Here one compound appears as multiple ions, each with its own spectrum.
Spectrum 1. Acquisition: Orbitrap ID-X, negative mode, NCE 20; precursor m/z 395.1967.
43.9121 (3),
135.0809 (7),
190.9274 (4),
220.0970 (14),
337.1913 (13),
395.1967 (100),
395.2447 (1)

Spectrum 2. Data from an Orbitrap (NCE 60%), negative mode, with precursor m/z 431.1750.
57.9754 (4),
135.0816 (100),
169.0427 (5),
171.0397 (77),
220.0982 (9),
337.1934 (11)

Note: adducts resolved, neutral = 396.2040 from 395.1967 as [M-H]-, 396.2056 from 431.1750 as [M+Cl]-.
{"formula": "C23H28N2O4", "fragments": "from the [M+Cl]- precursor, 337.1934 C21H25N2O2-; 135.0816 C9H11O-", "smiles": "CC(C)c1ccccc1OCC(=O)Nc1ccc(C(=O)NCC2CCCO2)cc1"}
